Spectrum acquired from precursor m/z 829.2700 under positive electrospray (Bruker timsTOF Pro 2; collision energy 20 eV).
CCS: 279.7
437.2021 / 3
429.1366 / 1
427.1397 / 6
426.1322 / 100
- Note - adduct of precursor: [2M+Na]+
- Monoisotopic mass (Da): 403.1420
- Neutral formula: C24H21NO5
- Which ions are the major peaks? 426.1322 C24H21NNaO5+
- Rings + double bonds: 15
